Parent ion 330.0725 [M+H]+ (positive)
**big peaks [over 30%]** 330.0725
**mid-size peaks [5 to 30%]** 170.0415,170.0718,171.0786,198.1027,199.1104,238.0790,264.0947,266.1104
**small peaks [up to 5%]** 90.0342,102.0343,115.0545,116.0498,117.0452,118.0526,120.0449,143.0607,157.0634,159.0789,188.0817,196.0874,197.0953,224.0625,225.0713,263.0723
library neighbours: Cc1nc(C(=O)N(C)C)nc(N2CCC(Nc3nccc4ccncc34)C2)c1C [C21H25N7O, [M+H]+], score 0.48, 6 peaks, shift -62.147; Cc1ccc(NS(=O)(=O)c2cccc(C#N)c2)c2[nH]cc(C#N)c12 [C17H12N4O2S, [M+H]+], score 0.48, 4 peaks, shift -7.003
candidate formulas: C8H17ClN5O5P (-1.1 ppm), C13H13F2N3O3S (+2.0 ppm), C8H14ClF2N7OS (+4.6 ppm), C11H13ClFN7S (+8.1 ppm), C8H11F4N7OS (-9.0 ppm); 82 CHNOPSFCl formulas within 10 ppm
formula: C13H13F2N3O3S
fragments: 264.0947 C13H12F2N3O+; 238.0790 C11H10F2N3O+; 170.0718 C10H8N3+
smiles: O=S1(=O)CCc2nnc(-c3cccc(OC(F)F)c3)n2CC1
instrument: Bruker timsTOF Pro 2
collision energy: stepped 20/40/60 eV
ccs: 171.7
